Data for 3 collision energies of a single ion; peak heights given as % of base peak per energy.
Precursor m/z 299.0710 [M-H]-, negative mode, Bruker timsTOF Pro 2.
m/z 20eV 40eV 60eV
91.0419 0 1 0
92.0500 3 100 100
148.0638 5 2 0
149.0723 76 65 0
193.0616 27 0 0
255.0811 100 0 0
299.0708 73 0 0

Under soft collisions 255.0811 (C11H15N2O3S-) leads; under hard collisions 92.0500 (C6H6N-) leads.
Annotate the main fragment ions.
255.0811 C11H15N2O3S-, 193.0616 C9H9N2O3-, 149.0723 C8H9N2O-, 92.0500 C6H6N-
Top-ranked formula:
C12H16N2O5S
Best-matching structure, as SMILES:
O=C(NCC(=O)O)c1ccccc1NS(=O)(=O)CCC
